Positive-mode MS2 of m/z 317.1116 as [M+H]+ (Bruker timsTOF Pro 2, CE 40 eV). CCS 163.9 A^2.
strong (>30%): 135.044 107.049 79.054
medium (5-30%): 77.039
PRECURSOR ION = C14H16F3N2O3+
FRAGMENTS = 135.044 C8H7O2+; 107.049 C7H7O+; 79.054 C6H7+; 77.039 C6H5+
FORMULA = C14H15F3N2O3
RDBE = 7
SMILES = NC(=O)C1CN(C(=O)c2ccoc2C2CC2)CC1C(F)(F)F
